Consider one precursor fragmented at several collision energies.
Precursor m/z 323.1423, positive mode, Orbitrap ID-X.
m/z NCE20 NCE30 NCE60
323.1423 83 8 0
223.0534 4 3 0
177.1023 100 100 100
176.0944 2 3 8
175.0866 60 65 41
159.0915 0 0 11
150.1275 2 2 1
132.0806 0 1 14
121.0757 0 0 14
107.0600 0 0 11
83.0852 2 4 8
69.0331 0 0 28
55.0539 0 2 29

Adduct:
[M+H]+
What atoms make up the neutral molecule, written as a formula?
C16H22N2O3S
Which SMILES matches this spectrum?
O=C1CCCN1c1ccc(NS(=O)(=O)C2CCCCC2)cc1
